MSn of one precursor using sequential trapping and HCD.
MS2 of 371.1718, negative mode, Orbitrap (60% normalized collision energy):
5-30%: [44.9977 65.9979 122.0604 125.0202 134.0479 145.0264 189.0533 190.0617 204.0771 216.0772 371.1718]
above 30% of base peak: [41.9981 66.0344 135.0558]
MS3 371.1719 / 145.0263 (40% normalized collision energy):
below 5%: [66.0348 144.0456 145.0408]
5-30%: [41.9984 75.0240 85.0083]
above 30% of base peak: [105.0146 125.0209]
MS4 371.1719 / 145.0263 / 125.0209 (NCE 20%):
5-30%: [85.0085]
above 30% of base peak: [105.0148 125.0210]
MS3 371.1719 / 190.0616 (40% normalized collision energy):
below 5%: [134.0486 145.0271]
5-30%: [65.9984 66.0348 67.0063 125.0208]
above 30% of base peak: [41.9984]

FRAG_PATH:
C19H23N4O4-, minus C10H15NO2 gives C9H8N3O2-
- Which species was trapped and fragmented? [M-H]-
- Predicted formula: C19H24N4O4
- Compound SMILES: O=C(c1cc(=O)[nH]c(C2CC2)n1)N1CC2COCC2(C(=O)N2CCCC2)C1
